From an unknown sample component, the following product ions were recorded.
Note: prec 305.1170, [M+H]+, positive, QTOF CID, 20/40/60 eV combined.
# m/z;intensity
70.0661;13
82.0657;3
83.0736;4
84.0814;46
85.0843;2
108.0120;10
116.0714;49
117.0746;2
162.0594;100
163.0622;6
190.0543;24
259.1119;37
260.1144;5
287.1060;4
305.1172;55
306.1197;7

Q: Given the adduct [M+H]+, what is the neutral mass? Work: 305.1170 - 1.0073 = 304.1097 Da.
Elemental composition C12H20N2O5S (+1.4 ppm, RDBE 4), picked from 53 formulas within 10 ppm.
Top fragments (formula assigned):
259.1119 C11H19N2O3S+, loss of formic acid (or H2O + CO) (CH2O2)
190.0543 C7H12NO3S+, loss of C5H9NO2
162.0594 C6H12NO2S+, loss of C6H9NO3
116.0714 C5H10NO2+, loss of C7H11NO3S
108.0120 C2H6NO2S+, loss of C10H15NO3
84.0814 C5H10N+, loss of C7H11NO5S; tetrahydropyridinium (piperidine type)
70.0661 C4H8N+, loss of C8H13NO5S; pyrrolinium (proline/pyrrolidine immonium)
Q: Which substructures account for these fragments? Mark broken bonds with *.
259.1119 *C1CCCN1C(=O)C1CCCN(S(C)(=O)=O)C1
190.0543 *C(=O)C1CCCN(S(C)(=O)=O)C1
162.0594 *C1CCCN(S(C)(=O)=O)C1
116.0714 *N1CCCC1C(=O)O
Final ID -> N1(S(C)(=O)=O)CCCC(C(=O)N2CCCC2C(=O)O)C1 | C12H20N2O5S
